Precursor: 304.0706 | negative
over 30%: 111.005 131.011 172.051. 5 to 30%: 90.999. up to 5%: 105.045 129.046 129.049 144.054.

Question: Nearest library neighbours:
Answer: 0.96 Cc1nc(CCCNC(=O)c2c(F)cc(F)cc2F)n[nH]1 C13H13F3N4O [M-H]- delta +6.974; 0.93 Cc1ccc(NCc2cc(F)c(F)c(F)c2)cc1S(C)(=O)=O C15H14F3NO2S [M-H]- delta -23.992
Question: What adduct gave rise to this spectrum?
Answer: [M-H]-
Question: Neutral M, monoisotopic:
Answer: 305.0776
Question: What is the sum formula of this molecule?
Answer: C15H10F3N3O
Question: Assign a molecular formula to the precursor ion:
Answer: C15H9F3N3O-
Question: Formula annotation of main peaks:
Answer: 172.051 C9H6N3O-, 131.011 C6H2F3-, 111.005 C6HF2-
Question: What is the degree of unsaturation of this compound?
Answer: 11
Question: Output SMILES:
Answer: Cc1cc(NC(=O)c2c(F)ccc(F)c2F)cc2[nH]ncc12
Question: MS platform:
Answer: Bruker timsTOF Pro 2
Question: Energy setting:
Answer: 40 eV
Question: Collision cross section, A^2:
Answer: 169.0
